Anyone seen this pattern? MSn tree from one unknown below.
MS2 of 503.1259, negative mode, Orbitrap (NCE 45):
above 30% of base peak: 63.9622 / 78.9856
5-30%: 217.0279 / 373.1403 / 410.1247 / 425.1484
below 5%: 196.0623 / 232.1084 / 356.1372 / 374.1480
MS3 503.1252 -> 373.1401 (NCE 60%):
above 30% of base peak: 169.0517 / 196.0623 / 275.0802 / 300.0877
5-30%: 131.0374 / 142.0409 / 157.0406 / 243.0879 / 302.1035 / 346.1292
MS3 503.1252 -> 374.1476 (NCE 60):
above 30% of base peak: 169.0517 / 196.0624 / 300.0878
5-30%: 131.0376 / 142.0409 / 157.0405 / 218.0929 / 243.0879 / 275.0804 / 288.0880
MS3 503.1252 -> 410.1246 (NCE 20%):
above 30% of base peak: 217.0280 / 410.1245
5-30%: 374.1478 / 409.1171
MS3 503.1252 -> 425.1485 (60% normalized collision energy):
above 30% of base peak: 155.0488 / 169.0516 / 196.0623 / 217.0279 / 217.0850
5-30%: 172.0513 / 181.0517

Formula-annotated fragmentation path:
C22H24ClN6O4S- -(CH2O2S)-> C21H22ClN6O2-
adduct	[M-H]-
formula	C22H25ClN6O4S
smiles	c1ccc(NS(C)(=O)=O)c(Nc2nc(Nc3ccc(N4CCOCC4)cc3OC)ncc2Cl)c1
